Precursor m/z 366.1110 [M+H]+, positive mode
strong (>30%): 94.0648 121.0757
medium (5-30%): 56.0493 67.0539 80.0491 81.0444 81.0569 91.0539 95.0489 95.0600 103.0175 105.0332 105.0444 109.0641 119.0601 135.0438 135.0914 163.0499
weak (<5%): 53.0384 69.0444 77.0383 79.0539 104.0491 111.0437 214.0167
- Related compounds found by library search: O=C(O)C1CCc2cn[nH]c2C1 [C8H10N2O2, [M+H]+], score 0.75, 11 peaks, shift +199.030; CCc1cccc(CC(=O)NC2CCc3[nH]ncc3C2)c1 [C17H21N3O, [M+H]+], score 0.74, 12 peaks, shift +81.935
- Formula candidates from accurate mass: C10H17F5N5O2P (-0.8 ppm), C15H21ClFNO6 (-1.1 ppm), C16H19N3O5S (-2.2 ppm), C15H25FNO2PS2 (-3.0 ppm); 55 CHNOPSFCl formulas within 5 ppm
- Molecular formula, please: C16H19N3O5S
- Major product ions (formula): 135.0438 C8H7O2+; 121.0757 C7H9N2+; 94.0648 C6H8N+; 91.0539 C7H7+; 81.0444 C4H5N2+
- SMILES: COC(=O)c1ccc(OC)c(S(=O)(=O)NC2CCn3nccc3C2)c1
- MS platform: Orbitrap ID-X
- Collision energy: 60% (normalized)
